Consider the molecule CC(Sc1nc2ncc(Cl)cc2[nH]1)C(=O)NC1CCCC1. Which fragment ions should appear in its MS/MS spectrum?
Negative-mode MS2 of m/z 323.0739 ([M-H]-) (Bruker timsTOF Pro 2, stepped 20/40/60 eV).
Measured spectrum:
323.0742 100
183.9747 97
182.9668 44
235.0761 37
152.0026 33
237.9850 22
209.9904 12
167.0134 10
166.0058 7
116.0258 4
167.9967 4
89.0146 3
CCS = 173.0
